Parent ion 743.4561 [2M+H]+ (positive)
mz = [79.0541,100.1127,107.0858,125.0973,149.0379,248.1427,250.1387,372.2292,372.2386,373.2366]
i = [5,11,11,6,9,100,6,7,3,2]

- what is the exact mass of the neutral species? 371.2243
- Chemical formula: C18H33N3O3S
- Fragment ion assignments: 248.1427 C10H22N3O2S+; 149.0379 C4H9N2O2S+; 125.0973 C8H13O+; 107.0858 C8H11+; 100.1127 C6H14N+; 79.0541 C6H7+
- In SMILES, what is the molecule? O=C(CCC1CCCC1)N1CCN(S(=O)(=O)N2CCCCCC2)CC1
- Library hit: 1-[4-(azepane-1-sulfonyl)piperazin-1-yl]-3-cyclopentylpropan-1-one
- Instrument: Bruker timsTOF Pro 2
- Which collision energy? 60 eV
- Collision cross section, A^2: 286.2
